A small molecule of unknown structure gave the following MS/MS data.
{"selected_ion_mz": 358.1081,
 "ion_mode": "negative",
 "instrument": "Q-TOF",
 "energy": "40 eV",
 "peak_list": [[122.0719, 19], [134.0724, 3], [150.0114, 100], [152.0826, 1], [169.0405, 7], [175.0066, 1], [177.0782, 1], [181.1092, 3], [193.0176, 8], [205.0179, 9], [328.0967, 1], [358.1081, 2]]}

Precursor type [M-H]-; M(neutral) = 358.1081 + 1.0073 = 359.1154 Da.
formula_candidates=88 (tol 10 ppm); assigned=C17H18ClN5O2; error=+1.3 ppm; rdbe=11
Given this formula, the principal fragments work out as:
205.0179 C10H6ClN2O-, loss of C7H11N3O
193.0176 C9H6ClN2O-, loss of C8H11N3O
169.0405 C10H5N2O-, loss of C7H12ClN3O
150.0114 C8H5ClN-, loss of C9H12N4O2
122.0719 C6H8N3-, loss of C11H9ClN2O2
This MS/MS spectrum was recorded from Cc1nnc(C2OCCC2CNC(=O)c2[nH]c3ccccc3c2Cl)[nH]1, which has the formula C17H18ClN5O2.
